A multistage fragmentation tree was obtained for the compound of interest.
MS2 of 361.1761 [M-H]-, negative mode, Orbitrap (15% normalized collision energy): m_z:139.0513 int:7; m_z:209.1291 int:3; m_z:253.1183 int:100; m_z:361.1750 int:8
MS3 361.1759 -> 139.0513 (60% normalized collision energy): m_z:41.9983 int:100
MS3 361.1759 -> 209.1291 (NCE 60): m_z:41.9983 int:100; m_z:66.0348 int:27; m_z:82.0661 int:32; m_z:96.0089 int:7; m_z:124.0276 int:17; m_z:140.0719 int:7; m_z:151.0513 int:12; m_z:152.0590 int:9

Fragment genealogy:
C19H25N2O5- -(C13H18O3)-> C6H7N2O2-
C19H25N2O5- -(C8H8O3)-> C11H17N2O2-
Q: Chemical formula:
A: C19H26N2O5
Q: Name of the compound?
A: Prolylleucine
Q: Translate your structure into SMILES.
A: CC(C)CC(NC(=O)C1CCCN1C(=O)OCc1ccccc1)C(=O)O
